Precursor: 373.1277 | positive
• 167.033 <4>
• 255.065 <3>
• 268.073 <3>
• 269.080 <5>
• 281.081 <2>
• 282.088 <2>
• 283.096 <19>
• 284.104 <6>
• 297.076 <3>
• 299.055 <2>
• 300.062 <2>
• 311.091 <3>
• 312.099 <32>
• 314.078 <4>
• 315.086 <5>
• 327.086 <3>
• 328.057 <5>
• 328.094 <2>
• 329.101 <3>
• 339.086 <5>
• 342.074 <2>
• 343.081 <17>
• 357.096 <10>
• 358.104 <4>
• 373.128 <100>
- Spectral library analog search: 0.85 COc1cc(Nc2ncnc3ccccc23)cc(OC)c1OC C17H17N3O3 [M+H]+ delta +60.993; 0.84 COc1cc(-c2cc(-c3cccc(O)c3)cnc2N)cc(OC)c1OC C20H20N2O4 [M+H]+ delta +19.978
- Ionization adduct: [M+H]+
- Monoisotopic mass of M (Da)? 372.1209
- From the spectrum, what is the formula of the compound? C20H20O7
- Interpreted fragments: 358.104 C19H18O7+; 357.096 C19H17O7+; 343.081 C18H15O7+; 339.086 C19H15O6+; 315.086 C17H15O6+; 312.099 C18H16O5+; 284.104 C17H16O4+; 283.096 C17H15O4+
- Annotated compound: 5,7,3',4',5'-Pentamethoxyflavone
- Structure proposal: COc1cc(OC)c2c(=O)cc(-c3cc(OC)c(OC)c(OC)c3)oc2c1
- Top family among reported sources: Rutaceae
- Instrument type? Orbitrap ID-X
- Which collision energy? stepped or merged NCE 20/45/60
